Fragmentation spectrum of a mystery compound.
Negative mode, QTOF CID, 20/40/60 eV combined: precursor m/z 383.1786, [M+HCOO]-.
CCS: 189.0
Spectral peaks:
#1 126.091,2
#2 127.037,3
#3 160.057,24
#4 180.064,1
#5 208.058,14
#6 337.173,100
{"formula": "C18H24F2N2O2", "smiles": "CC1CC(CO)CN(C(=O)NC2CCCc3c(F)cc(F)cc32)C1"}
